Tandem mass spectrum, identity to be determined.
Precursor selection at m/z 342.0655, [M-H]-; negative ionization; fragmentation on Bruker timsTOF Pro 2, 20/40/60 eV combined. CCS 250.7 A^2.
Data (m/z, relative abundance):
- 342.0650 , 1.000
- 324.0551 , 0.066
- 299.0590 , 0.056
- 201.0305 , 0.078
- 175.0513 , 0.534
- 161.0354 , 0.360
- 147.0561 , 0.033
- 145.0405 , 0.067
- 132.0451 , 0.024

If [M-H]- is correct, the neutral compound is 342.0655 + 1.0073 = 343.0728 Da.
Mass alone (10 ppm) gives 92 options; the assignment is C17H14ClN3O3, error +1.2 ppm, RDBE 12.
So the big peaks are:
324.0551 C17H11ClN3O2-, loss of water (H2O)
201.0305 C10H5N2O3-, loss of C7H8ClN
175.0513 C9H7N2O2-, loss of C8H6ClNO
161.0354 C8H5N2O2-, loss of C9H8ClNO
147.0561 C8H7N2O-, loss of C9H6ClNO2
145.0405 C8H5N2O-, loss of C9H8ClNO2
Answer: C17H14ClN3O3, O=C(Cn1c(=O)[nH]c(=O)c2ccccc21)NCc1ccccc1Cl
